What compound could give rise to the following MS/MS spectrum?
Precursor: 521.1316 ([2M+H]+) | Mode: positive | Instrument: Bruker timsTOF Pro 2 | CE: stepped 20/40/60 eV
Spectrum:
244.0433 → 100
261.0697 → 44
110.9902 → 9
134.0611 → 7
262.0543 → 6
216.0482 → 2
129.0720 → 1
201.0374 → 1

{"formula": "C13H12N2O2S", "name": "N-[(3-carbamoylphenyl)methyl]thiophene-2-carboxamide", "smiles": "NC(=O)c1cccc(CNC(=O)c2cccs2)c1"}
